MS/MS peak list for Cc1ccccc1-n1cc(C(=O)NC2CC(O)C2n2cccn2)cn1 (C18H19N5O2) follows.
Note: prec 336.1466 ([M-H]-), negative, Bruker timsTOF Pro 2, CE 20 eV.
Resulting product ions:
134.073 0.03 "C7H8N3-"
135.057 0.13 "C7H7N2O-"
157.078 0.29 "C10H9N2-"
173.072 0.17 "C10H9N2O-"
199.089 0.04 "C12H11N2O-"
200.083 0.28 "C11H10N3O-"
210.069 0.09 "C12H8N3O-"
211.075 0.12
226.099 0.25 "C13H12N3O-"
250.098 0.08 "C15H12N3O-"
291.127 0.02 "C17H15N4O-"
318.136 1.00 "C18H16N5O-"
336.147 0.08 "C18H18N5O2-"
